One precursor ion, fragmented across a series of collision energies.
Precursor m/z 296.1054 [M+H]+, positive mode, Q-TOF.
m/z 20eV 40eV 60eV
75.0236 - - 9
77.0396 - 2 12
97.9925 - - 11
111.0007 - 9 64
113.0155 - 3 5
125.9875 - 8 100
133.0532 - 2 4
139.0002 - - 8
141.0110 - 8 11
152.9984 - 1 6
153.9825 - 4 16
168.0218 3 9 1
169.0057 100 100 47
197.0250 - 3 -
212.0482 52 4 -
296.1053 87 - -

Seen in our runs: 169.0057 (C8H6ClO2+) tops the low-energy scan, 125.9875 (C6H3ClO+) tops the high-energy scan.
Q: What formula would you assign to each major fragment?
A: 212.0482 C10H11ClNO2+, 169.0057 C8H6ClO2+, 153.9825 C7H3ClO2+, 141.0110 C7H6ClO+, 125.9875 C6H3ClO+, 111.0007 C6H4Cl+, 97.9925 C5H3Cl+, 77.0396 C6H5+
Q: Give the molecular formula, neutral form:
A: C15H18ClNO3
Q: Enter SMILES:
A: c1cc(Cl)cc(OC)c1C(=O)N1CCOCC1C1CC1
